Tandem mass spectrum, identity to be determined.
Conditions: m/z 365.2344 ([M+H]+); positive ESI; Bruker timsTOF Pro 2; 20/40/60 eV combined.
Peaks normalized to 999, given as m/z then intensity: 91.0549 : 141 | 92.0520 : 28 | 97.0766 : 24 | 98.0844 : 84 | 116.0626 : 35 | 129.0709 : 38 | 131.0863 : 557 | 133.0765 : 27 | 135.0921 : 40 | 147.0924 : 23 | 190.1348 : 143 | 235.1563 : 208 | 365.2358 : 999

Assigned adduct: [M+H]+. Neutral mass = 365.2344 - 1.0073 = 364.2271 Da.
formula_candidates=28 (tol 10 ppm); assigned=C22H28N4O; error=+2.2 ppm; rdbe=11
Proposed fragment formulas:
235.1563 C12H19N4O+, loss of C10H10
190.1348 C11H16N3+, loss of C11H13NO
135.0921 C8H11N2+, loss of C14H18N2O
131.0863 C10H11+, loss of C12H18N4O
129.0709 C10H9+, loss of C12H20N4O
116.0626 C9H8+, loss of C13H21N4O
98.0844 C5H10N2+, loss of C17H19N2O
91.0549 C7H7+, loss of C15H22N4O; benzyl/tropylium
Likely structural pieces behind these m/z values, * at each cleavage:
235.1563 *NC(=O)CN1CCN(Cc2ccccn2)CC1
190.1348 *CN1CCN(Cc2ccccn2)CC1
131.0863 *C1CCCc2ccccc21
129.0709 *C1CCCc2ccccc21
Pretty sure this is O=C(CN1CCN(Cc2ccccn2)CC1)NC1CCCc2ccccc21 - formula checks out as C22H28N4O.
